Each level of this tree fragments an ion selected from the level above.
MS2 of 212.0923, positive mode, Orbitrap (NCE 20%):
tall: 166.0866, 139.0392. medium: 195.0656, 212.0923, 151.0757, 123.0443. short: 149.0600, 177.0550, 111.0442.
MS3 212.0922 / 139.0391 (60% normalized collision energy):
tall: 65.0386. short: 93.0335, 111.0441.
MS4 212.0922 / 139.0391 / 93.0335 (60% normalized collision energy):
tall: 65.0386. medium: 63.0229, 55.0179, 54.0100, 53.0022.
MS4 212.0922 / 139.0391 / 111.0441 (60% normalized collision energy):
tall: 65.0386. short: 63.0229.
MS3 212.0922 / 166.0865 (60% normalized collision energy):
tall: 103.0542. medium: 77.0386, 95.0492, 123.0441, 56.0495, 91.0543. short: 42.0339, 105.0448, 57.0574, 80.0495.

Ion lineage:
C10H14NO4+, minus CH2O2 gives C9H12NO2+
Which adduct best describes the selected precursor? [M+H]+
Give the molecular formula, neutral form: C10H13NO4
Structure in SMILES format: CC(N)(Cc1ccc(O)c(O)c1)C(=O)O
Library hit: methyldopa
